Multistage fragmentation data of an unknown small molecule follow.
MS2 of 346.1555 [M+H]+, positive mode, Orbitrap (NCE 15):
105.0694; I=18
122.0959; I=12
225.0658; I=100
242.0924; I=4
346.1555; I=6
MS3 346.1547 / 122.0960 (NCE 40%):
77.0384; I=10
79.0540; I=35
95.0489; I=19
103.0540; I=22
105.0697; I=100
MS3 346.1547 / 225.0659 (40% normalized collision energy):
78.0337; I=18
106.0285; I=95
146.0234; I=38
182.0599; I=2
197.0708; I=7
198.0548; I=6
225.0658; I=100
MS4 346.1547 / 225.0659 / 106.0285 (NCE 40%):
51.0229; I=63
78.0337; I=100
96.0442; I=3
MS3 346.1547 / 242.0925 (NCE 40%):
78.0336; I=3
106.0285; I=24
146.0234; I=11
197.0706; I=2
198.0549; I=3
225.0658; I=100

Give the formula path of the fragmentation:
C21H20N3O2+, minus C13H8N2O2 gives C8H12N+
C21H20N3O2+, minus C8H11N gives C13H9N2O2+, minus C7H5NO gives C6H4NO+
C21H20N3O2+, minus C8H8 gives C13H12N3O2+
Formula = C21H19N3O2
Smiles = CC(NC(=O)c1ccccc1NC(=O)c1cccnc1)c1ccccc1
